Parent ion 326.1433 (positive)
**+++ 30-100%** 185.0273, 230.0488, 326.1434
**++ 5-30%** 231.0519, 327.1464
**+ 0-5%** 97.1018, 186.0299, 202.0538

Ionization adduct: [M+H]+. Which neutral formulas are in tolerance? C13H24FNO5S (+0.3 ppm), C16H23NO4S (+3.8 ppm), C9H18ClF2N9 (+5.7 ppm), C11H24ClN5O2S (+6.5 ppm); 36 CHNOPSFCl formulas within 10 ppm. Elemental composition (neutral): C16H23NO4S. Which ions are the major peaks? 230.0488 C9H12NO4S+, 185.0273 C8H9O3S+, 97.1018 C7H13+. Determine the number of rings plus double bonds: 6. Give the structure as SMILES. CS(=O)(=O)c1ccc(OCC(=O)NC2CCCCCC2)cc1. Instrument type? Bruker timsTOF Pro 2. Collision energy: 20 eV.
